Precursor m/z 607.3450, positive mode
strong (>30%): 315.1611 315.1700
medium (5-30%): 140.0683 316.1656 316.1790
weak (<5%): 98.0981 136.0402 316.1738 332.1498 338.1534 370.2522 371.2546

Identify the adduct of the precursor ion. [2M+Na]+
So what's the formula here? C16H24N2O3
Enter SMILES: Cc1cc(=O)[nH]cc1C(=O)NCC1CCOC1C(C)(C)C
MS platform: Bruker timsTOF Pro 2
Which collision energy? 20/40/60 eV combined
Collision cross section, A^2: 244.9
